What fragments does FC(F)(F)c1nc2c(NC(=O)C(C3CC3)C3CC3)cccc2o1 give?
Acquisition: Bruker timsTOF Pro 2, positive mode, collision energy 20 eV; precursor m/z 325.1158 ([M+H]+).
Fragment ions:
No.  peak_mz  intensity  Annotation
1  307.1052  100  C16H14F3N2O+
2  325.1163  96  C16H16F3N2O2+
3  95.0862  83  C7H11+
4  229.0222  54  C9H4F3N2O2+
5  255.0744  19  C12H10F3N2O+
6  97.1019  13  C7H13+
7  123.0814  12
8  213.0272  9  C9H4F3N2O+
9  283.0685  5  C13H10F3N2O2+
10  243.0737  4  C11H10F3N2O+
11  279.0736  4  C14H10F3N2O+
12  215.0416  3  C12H5F2N2+
13  203.0420  3
14  105.0708  3
15  297.1186  3  C15H16F3N2O+
16  241.0591  3  C11H8F3N2O+
17  269.0902  2  C13H12F3N2O+
18  67.0545  2  C5H7+
19  283.1065  2  C14H14F3N2O+
CCS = 169.2
